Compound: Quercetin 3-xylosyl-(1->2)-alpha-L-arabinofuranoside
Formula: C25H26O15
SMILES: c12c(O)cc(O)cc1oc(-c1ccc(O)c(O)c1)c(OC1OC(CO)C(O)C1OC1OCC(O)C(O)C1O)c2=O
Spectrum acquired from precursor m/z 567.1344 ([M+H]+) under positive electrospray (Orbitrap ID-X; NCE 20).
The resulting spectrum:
**+ (≤ 5 %)** 85.0280 157.0493 211.0601 229.0707
**++ (5–30 %)** 73.0280 97.0281 115.0387 133.0493
**+++ (> 30 %)** 303.0503
